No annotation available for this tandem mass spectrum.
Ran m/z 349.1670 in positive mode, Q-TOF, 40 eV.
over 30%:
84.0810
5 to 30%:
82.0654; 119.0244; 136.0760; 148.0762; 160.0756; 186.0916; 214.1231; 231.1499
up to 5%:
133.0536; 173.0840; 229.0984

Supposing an [M+H]+ ion, M works out to 349.1670 - 1.0073 = 348.1597 Da.
Accurate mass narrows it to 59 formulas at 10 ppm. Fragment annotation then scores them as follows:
C14H26Cl2N6 +0.4 ppm, 100%
C13H20N10S +1.2 ppm, 100%
C20H20N4O2 +3.2 ppm, 100%
The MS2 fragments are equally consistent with C20H20N4O2 and with C14H26Cl2N6; C20H20N4O2 is the formula (+3.2 ppm, RDBE 13).
Annotated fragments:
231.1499 C14H19N2O+, loss of C6H2N2O
214.1231 C14H16NO+, loss of C6H5N3O
186.0916 C12H12NO+, loss of C8H9N3O
148.0762 C9H10NO+, loss of C11H11N3O
119.0244 C6H3N2O+, loss of C14H18N2O
84.0810 C5H10N+, loss of C15H11N3O2; tetrahydropyridinium (piperidine type)
82.0654 C5H8N+, loss of C15H13N3O2
The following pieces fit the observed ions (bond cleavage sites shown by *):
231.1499 *N1CCC(c2c[nH]c3ccc(OC)cc23)CC1
214.1231 *CCC(CC*)c1c[nH]c2ccc(OC)cc12
148.0762 *c1c[nH]c2ccc(OC)cc12
119.0244 *C(=O)c1cc(C#N)c[nH]1
The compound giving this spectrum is 5-[4-(5-methoxy-1H-indol-3-yl)piperidine-1-carbonyl]-1H-pyrrole-3-carbonitrile, C20H20N4O2, SMILES c1[nH]c2ccc(OC)cc2c1C1CCN(C(=O)c2cc(C#N)c[nH]2)CC1.
